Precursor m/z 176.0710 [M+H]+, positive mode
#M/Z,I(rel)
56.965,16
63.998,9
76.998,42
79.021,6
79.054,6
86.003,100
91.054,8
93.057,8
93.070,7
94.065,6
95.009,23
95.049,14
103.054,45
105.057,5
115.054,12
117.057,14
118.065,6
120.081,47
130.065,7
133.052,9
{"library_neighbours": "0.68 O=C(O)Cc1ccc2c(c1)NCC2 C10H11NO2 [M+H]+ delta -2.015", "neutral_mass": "175.0633", "formula": "C10H9NO2", "precursor_ion": "C10H10NO2+", "fragments": "117.057 C8H7N+, 115.054 C9H7+, 103.054 C8H7+", "np_class": "Shikimates and Phenylpropanoids; Coumarins; Simple coumarins", "smiles": "c1(C)cc(=O)oc2cc(N)ccc12", "name": "7-Amino-4-methylcoumarin", "reported_from": "Nicotiana tabacum", "instrument": "Orbitrap ID-X", "collision_energy": "60% (normalized)"}
